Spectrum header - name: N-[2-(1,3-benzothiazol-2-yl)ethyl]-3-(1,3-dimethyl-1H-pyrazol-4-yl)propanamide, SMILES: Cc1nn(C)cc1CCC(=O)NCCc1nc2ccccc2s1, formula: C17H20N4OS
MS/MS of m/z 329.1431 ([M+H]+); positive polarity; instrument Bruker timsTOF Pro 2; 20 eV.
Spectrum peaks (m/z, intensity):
over 30%	162.0377 [C9H8NS+], 168.1137 [C8H14N3O+], 329.1434 [C17H21N4OS+]
5 to 30%	109.0764 [C6H9N2+], 179.0642 [C9H11N2S+]
up to 5%	151.0872 [C8H11N2O+], 223.0634
